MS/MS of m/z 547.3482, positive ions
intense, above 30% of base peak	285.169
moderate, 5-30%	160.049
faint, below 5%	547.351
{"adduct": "[2M+Na]+", "formula": "C14H22N4O", "rdbe": "6", "groups": "urea; piperidine; pyrazole", "name": "N-(1,5-dimethyl-1H-pyrazol-3-yl)-7-azaspiro[3.5]nonane-7-carboxamide", "smiles": "Cc1cc(NC(=O)N2CCC3(CCC3)CC2)nn1C", "instrument": "Bruker timsTOF Pro 2", "collision_energy": "20/40/60 eV combined", "ccs": "251.3"}
